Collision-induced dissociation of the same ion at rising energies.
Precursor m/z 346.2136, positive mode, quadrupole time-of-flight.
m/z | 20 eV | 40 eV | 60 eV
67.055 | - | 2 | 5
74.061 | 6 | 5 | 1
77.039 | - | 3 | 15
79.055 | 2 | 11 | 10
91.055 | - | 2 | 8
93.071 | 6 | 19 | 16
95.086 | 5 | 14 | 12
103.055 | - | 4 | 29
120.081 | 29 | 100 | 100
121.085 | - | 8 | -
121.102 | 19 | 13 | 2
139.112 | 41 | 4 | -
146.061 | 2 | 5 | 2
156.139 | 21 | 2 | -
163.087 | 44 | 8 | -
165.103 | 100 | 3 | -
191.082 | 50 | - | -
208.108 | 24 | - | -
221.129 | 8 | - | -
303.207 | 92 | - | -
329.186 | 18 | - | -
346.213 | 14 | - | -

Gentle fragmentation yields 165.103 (C9H13N2O+) as the main ion, while stronger fragmentation makes 120.081 (C8H10N+) the main ion.
Give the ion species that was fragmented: [M+H]+
Write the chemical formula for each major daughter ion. 329.186 C19H25N2O3+; 303.207 C18H27N2O2+; 208.108 C10H14N3O2+; 191.082 C10H11N2O2+; 165.103 C9H13N2O+; 163.087 C9H11N2O+; 156.139 C9H18NO+; 139.112 C9H15O+
What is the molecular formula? C19H27N3O3
Connectivity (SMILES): NC(=O)NC(Cc1ccccc1)C(=O)NC1CCOC2(CCCC2)C1
Annotated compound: 2-(carbamoylamino)-N-{6-oxaspiro[4.5]decan-9-yl}-3-phenylpropanamide
